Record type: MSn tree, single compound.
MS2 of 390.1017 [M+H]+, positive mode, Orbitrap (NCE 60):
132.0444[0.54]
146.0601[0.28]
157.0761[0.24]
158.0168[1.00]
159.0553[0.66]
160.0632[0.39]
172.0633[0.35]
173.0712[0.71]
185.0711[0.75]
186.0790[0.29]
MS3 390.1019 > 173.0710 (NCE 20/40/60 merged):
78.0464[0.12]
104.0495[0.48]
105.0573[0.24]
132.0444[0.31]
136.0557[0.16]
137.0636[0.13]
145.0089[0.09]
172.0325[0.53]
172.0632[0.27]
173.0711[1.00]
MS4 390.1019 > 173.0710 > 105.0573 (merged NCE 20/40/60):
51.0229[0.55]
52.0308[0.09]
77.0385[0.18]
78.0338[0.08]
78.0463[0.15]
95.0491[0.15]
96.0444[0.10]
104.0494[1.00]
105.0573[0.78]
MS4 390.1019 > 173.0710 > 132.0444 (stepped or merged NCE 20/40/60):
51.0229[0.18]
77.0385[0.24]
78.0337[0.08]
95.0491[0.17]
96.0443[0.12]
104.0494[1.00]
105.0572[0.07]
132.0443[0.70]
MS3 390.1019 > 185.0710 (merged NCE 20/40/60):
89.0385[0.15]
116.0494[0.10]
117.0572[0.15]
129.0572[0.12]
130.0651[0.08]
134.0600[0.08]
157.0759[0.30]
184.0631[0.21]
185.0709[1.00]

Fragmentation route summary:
C19H18ClFN3O3+ -(C9H9ClFNO2)-> C10H9N2O+ -(C3H2NO)-> C7H7N+
C19H18ClFN3O3+ -(C9H9ClFNO2)-> C10H9N2O+ -(C2H3N)-> C8H6NO+
C19H18ClFN3O3+ -(C8H9ClFNO2)-> C11H9N2O+
- Deduce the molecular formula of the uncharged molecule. C19H17ClFN3O3
- SMILES: COCc1nc2cc(NC3CCN(c4ccc(F)c(Cl)c4)C3=O)ccc2o1
- Which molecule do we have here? 1-(3-chloro-4-fluorophenyl)-3-{[2-(methoxymethyl)-1,3-benzoxazol-5-yl]amino}pyrrolidin-2-one
